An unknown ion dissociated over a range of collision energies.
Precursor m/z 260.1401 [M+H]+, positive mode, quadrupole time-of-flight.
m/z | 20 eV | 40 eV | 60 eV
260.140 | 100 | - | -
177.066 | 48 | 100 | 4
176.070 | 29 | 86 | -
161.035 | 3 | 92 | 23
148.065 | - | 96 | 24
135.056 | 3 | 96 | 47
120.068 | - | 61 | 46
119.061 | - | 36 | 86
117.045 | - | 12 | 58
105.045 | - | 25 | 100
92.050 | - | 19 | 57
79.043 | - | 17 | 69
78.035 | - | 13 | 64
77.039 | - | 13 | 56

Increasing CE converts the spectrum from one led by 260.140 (C14H18N3O2+) to one led by 105.045 (C6H5N2+).
- Annotate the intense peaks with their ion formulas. 177.066 C9H9N2O2+; 161.035 C8H5N2O2+; 148.065 C8H8N2O+; 135.056 C7H7N2O+; 120.068 C7H8N2+; 119.061 C7H7N2+; 117.045 C7H5N2+; 105.045 C6H5N2+
- Deduce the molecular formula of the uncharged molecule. C14H17N3O2
- Which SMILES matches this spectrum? CCN(C(=O)c1cc(C)nc2onc(C)c12)C1CC1
- Compound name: N-cyclopropyl-N-ethyl-3,6-dimethyl-[1,2]oxazolo[5,4-b]pyridine-4-carboxamide
